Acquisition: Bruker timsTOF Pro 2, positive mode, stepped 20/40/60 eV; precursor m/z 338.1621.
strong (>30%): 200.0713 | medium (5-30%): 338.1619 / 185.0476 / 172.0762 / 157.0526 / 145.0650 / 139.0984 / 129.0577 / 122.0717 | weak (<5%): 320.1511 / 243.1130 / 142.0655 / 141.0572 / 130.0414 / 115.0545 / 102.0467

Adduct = [M+H]+
Neutral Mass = 337.1539
Precursor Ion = C18H20N5O2+
Formula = C18H19N5O2
Rdbe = 12
Smiles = COc1cccc(-c2c[nH]cc2C(=O)NCCNc2ncccn2)c1
Name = 4-(3-methoxyphenyl)-N-{2-[(pyrimidin-2-yl)amino]ethyl}-1H-pyrrole-3-carboxamide
